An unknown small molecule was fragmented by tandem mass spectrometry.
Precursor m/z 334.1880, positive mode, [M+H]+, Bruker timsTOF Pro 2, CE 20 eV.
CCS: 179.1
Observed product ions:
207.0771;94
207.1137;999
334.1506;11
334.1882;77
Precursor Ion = C16H24N5O3+
Formula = C16H23N5O3
Groups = amide, pyrazole
Smiles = C1(C)Cc2c(C(=O)N(C)Cc3nc(C)no3)nn(CC)c2C(C)O1
